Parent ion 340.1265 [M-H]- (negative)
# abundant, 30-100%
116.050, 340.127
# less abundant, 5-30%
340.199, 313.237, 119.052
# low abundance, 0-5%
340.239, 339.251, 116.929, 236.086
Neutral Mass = 341.1340
Candidate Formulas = C19H17F2N3O (-0.6 ppm), C11H21F6N3S (-6.6 ppm), C12H28N3O2PS2 (-6.7 ppm); 57 CHNOPSFCl formulas within 10 ppm
Formula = C19H17F2N3O
Fragments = 119.052 C8H7O-, 116.050 C8H6N-
Smiles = N#Cc1ccc(CC(=O)NC2CCN(c3ccc(F)cc3F)C2)cc1
Name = 2-(4-cyanophenyl)-N-[1-(2,4-difluorophenyl)pyrrolidin-3-yl]acetamide
Instrument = Bruker timsTOF Pro 2
Collision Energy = 20/40/60 eV combined
Ccs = 191.8
